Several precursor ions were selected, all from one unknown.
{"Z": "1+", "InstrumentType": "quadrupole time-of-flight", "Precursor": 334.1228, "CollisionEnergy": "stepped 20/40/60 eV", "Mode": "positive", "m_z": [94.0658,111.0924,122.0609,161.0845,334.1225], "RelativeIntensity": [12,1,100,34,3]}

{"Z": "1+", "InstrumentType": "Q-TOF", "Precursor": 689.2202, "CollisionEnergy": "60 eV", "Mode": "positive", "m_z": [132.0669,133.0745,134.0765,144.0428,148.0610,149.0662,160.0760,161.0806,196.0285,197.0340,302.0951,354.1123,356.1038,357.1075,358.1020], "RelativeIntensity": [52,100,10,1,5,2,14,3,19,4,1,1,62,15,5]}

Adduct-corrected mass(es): 333.1155 from 334.1228 as [M+H]+, 333.1155 from 689.2202 as [2M+Na]+.
Question: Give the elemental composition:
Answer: C16H19N3O3S
Question: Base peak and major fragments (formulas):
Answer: from the [M+H]+ precursor, 161.0845 C10H11NO+; 122.0609 C7H8NO+; 94.0658 C6H8N+
Question: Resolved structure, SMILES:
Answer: C#CCOc1ccc(N(C)S(=O)(=O)c2cn(C(C)C)cn2)cc1
